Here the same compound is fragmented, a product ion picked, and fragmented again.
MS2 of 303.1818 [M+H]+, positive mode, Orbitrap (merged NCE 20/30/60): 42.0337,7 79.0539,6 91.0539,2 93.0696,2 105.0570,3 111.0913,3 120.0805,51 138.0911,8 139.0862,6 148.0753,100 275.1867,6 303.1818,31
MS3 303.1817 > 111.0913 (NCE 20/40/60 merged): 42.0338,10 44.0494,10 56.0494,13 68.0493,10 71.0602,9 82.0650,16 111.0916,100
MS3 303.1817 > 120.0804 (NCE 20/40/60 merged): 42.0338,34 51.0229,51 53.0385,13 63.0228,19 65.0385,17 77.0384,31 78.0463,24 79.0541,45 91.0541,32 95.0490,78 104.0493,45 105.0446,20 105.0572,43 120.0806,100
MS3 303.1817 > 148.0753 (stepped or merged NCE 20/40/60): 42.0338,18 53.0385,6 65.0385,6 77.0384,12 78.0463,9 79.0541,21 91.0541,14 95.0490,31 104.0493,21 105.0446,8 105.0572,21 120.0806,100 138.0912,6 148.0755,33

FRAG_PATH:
C16H23N4O2+ -(C10H12N2O2)-> C6H11N2+
C16H23N4O2+ -(C8H13N3O2)-> C8H10N+
C16H23N4O2+ -(C7H13N3O)-> C9H10NO+
State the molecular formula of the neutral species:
C16H22N4O2
Best-matching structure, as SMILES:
C1C(N2CCNC(=O)C2)CN1C(=O)c1cccc(N(C)C)c1
